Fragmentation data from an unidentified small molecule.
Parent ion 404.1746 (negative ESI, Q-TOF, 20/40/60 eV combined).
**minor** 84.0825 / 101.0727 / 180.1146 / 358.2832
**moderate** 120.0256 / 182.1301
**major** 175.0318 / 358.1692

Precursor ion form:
[M+HCOO]-
How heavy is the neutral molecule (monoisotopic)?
359.1758
What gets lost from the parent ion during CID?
CH2O2 (formic acid from the adduct) to 358.1692
Molecular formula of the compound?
C18H22FN5O2
Give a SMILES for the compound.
c1(CNC(=O)N2CCC3C(C2)NC(=O)N3C(C)C)ccc(C#N)c(F)c1
